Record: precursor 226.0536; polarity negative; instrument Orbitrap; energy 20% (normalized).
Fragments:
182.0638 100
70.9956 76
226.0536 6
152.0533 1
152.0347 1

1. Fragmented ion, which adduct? [M-H]-
2. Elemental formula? C10H13NO3S
3. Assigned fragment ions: 182.0638 C9H12NOS-
4. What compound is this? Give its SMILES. Cc1nc(C2CCCOC2)sc1C(=O)O
